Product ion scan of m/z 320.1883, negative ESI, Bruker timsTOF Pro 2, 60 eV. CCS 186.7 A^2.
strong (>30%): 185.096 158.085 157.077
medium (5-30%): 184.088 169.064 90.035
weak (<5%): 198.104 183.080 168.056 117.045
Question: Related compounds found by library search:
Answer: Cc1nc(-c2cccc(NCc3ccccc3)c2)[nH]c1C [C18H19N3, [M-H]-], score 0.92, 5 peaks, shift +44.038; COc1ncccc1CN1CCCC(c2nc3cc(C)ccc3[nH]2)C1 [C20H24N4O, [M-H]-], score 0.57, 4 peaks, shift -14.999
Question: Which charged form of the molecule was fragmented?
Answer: [M-H]-
Question: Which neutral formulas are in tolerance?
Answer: C19H23N5 (+0.7 ppm), C13H28ClN5O2 (+7.5 ppm), C19H28FNS (+9.1 ppm), C11H24FN7O3 (+9.7 ppm); 18 CHNOPSFCl formulas within 10 ppm
Question: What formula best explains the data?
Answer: C19H23N5
Question: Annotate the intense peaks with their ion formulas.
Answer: 185.096 C11H11N3-, 184.088 C11H10N3-, 169.064 C10H7N3-, 158.085 C10H10N2-, 157.077 C10H9N2-
Question: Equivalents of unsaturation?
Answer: 11
Question: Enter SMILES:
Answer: Cc1nc(-c2cccc(NCc3cn(C)nc3C3CC3)c2)[nH]c1C
